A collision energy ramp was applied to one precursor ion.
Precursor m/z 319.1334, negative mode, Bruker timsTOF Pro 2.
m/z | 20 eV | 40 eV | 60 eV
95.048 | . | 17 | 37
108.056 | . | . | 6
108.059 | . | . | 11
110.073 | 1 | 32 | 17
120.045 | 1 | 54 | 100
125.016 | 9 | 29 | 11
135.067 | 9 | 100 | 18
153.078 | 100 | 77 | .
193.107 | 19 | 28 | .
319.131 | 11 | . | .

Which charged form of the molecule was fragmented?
[M-H]-
MS2 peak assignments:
153.078 C6H9N4O-; 135.067 C6H7N4-; 125.016 C7H6Cl-; 110.073 C5H8N3-
What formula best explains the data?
C16H21ClN4O
Proposed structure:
CCC(Cc1ccc(Cl)cc1)NC(=O)c1c(C)nn(C)c1N
Q: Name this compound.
5-amino-N-[1-(4-chlorophenyl)butan-2-yl]-1,3-dimethyl-1H-pyrazole-4-carboxamide
